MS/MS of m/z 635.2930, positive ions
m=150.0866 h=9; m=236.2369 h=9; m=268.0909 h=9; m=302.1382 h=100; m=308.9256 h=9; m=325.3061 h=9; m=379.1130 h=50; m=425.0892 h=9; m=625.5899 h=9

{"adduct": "[2M+H]+", "formula": "C18H20FNO3", "instrument": "Bruker timsTOF Pro 2", "collision_energy": "60 eV", "ccs": "240.0"}
